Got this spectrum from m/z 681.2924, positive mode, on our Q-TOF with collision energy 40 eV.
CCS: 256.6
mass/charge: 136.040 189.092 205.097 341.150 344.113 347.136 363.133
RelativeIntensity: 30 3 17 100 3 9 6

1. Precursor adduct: [2M+H]+
2. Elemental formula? C19H20N2O4
3. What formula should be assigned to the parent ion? C38H41N4O8+
4. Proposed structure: O=C(c1ccc(=O)n(C)c1)N1CCCC1c1cccc2c1OCCO2
